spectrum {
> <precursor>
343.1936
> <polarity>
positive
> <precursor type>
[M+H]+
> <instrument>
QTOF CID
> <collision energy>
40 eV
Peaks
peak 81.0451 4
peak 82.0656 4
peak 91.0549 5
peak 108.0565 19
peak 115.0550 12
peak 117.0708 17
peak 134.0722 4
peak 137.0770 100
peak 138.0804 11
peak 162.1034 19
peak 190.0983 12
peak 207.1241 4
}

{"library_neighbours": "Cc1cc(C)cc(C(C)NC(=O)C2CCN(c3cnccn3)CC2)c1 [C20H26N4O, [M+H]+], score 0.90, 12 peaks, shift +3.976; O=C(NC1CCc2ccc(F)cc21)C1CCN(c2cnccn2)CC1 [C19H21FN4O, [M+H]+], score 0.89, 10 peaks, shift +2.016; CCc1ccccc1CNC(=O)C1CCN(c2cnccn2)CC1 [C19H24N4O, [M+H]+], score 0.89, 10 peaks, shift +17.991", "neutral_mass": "342.1856", "formula": "C19H23FN4O", "fragments": "207.1241 C10H15N4O+, 190.0983 C10H12N3O+, 137.0770 C9H10F+", "rdbe": "10", "smiles": "Cc1ccc(C(C)NC(=O)C2CCN(c3cnccn3)CC2)cc1F"}
